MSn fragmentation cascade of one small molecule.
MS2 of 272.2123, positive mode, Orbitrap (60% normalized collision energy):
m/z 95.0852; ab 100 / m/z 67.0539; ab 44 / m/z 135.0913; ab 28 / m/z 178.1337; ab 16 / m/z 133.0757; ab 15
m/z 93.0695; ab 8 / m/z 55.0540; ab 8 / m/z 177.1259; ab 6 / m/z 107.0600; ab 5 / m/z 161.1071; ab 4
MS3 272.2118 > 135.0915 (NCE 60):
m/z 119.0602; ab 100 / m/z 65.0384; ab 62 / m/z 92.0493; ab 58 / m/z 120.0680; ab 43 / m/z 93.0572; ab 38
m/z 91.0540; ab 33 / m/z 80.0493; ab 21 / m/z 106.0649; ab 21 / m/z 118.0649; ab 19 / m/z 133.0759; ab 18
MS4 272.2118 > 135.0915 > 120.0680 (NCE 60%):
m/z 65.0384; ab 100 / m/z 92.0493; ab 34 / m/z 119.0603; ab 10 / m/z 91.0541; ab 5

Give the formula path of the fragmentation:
C17H26N3+ -(C9H15N)-> C8H11N2+ -(CH3)-> C7H8N2+
Adduct	[M+H]+
Formula	C17H25N3
Smiles	Nc1ccc(N2CCN(C3CC4CCC3C4)CC2)cc1
